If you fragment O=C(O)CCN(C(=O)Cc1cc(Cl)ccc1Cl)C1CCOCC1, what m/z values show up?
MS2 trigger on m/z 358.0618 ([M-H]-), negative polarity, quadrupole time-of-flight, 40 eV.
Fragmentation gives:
above 30% of base peak: 172.097 [C8H14NO3-]
5-30%: 184.957 [C8H3Cl2O-],100.077 [C5H10NO-]
Collision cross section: 194.4
